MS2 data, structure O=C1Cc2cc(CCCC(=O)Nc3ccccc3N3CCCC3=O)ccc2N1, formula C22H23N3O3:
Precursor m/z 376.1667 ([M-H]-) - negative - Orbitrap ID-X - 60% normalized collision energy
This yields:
117.045 ... 13, 131.061 ... 17, 133.040 ... 12, 145.053 ... 8, 145.076 ... 7, 146.061 ... 7, 155.061 ... 37, 157.077 ... 100, 158.061 ... 22, 172.076 ... 4, 173.071 ... 4, 200.071 ... 7
